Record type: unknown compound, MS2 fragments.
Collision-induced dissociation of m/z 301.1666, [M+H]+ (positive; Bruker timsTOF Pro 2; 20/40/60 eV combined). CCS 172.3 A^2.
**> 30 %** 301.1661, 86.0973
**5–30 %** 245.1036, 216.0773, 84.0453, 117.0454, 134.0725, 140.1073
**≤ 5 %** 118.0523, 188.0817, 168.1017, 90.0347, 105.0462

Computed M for [M+H]+: 301.1666 - 1.0073 = 300.1593
With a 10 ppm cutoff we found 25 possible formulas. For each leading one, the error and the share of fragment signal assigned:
C16H20N4O2 +2.3 ppm, 100%
C14H25N2O3P -3.2 ppm, 95%
C9H17FN10O +7.5 ppm, 100%
Rather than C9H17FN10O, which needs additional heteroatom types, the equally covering C16H20N4O2 is selected (+2.3 ppm, RDBE 9).
Candidate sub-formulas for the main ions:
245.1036 C12H13N4O2+, loss of butene (C4H8)
216.0773 C11H10N3O2+, loss of C5H11N
188.0817 C10H10N3O+, loss of C6H11NO
140.1073 C8H14NO+, loss of C8H7N3O
134.0725 C7H8N3+, loss of C9H13NO2
118.0523 C7H6N2+, loss of C9H15N2O2
117.0454 C7H5N2+, loss of C9H16N2O2
86.0973 C5H12N+, loss of C11H9N3O2
84.0453 C4H6NO+, loss of C12H15N3O
Possible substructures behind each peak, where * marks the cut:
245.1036 *N1CC(C(=O)NCc2cncc(C#N)c2)CC1=O
140.1073 *C1CC(=O)N(CC(C)C)C1
134.0725 *NCc1cncc(C#N)c1
118.0523 *Cc1cncc(C#N)c1
So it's CC(C)CN1CC(C(=O)NCc2cncc(C#N)c2)CC1=O, which fits C16H20N4O2.
